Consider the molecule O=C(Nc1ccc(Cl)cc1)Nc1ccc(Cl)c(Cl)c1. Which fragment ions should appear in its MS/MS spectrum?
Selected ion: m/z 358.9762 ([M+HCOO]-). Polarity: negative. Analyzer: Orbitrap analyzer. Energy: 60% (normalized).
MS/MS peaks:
strong (>30%): 126.0114 159.9725
medium (5-30%): 123.9957
